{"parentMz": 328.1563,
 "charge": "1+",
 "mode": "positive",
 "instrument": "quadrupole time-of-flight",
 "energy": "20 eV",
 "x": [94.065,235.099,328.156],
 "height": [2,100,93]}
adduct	[M+H]+
formula	C20H17N5
groups	nitrile; benzene ring; pyridine; imidazole
smiles	Cc1cc(NCCc2ccccn2)n2c(nc3ccccc32)c1C#N
